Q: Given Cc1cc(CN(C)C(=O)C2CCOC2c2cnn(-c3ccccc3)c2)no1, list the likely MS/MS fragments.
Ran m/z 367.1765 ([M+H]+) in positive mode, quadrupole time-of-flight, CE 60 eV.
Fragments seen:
69.0343: 60 C4H5O+
77.0372: 20
77.0487: 18
96.0455: 14 C5H6NO+
97.0292: 100 C5H5O2+
115.0564: 14
142.0544: 25 C9H6N2+
157.0789: 41 C10H9N2+
165.0550: 22
168.0837: 19 C12H10N+
173.0737: 15 C10H9N2O+
182.0759: 15
216.0965: 15
CCS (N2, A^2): 186.5
